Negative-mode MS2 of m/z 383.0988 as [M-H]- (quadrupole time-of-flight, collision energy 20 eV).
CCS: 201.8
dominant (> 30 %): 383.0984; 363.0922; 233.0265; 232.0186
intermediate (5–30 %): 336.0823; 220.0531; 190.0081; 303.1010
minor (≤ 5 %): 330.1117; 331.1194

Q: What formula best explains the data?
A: C19H17FN4O2S
Q: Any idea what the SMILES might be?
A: CC(=O)Nc1ccc(F)c(C(=O)Nc2nnc(-c3ccc(C)cc3C)s2)c1
Q: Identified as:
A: N-[5-(2,4-dimethylphenyl)-1,3,4-thiadiazol-2-yl]-5-acetamido-2-fluorobenzamide
